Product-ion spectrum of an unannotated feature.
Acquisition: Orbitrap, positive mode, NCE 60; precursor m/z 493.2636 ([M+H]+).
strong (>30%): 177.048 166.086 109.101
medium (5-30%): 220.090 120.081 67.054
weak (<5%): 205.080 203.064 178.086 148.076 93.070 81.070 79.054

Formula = C28H36N4O2S
Smiles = O=C1C2C3CCC(C3)C2C(=O)N1CC1CCCCC1CN1CCN(c2nsc3ccccc23)CC1
Name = Lurasidone
